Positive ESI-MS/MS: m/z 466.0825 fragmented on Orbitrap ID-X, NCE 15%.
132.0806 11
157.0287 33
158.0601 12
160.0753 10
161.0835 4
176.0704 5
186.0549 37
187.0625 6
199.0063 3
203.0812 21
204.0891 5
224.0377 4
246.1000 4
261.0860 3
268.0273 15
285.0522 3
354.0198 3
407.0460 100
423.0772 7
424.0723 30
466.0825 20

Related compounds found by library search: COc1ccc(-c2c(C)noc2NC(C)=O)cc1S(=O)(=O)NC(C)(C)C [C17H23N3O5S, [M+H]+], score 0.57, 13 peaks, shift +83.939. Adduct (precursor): [M+H]+. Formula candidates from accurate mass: C11H19ClF3N9O2S2 (+1.8 ppm), C20H20ClN3O6S (-2.0 ppm), C12H21ClFN5O9S (+4.2 ppm); 196 CHNOPSFCl formulas within 5 ppm. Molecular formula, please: C20H20ClN3O6S. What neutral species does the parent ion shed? C2H2O (ketene) to 424.0723. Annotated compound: N-(4-{3-[(5-CHLORO-2-METHOXYPHENYL)SULFAMOYL]-4-METHOXYPHENYL}-3-METHYL-1,2-OXAZOL-5-YL)ACETAMIDE. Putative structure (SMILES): COc1ccc(Cl)cc1NS(=O)(=O)c1cc(-c2c(C)noc2NC(C)=O)ccc1OC.
